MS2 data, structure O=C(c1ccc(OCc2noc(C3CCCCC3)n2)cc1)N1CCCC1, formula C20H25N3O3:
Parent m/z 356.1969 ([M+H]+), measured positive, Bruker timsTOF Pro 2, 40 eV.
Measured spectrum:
98.061 22 <C5H8NO+>, 146.097 8 <C10H12N+>, 165.103 17 <C9H13N2O+>, 175.051 24 <C9H7N2O2+>, 204.103 16 <C12H14NO2+>, 285.124 100 <C16H17N2O3+>, 356.199 8 <C20H26N3O3+>
Collision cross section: 197.2
